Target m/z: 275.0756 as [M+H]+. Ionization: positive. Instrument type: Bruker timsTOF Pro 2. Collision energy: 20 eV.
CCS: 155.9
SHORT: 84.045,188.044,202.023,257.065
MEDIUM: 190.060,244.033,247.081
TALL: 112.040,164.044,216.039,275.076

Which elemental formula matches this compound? C10H9F3N4O2
Calculated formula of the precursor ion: C10H10F3N4O2+
Write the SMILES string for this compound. CN1C(=O)CC(Nc2ccc(C(F)(F)F)nn2)C1=O
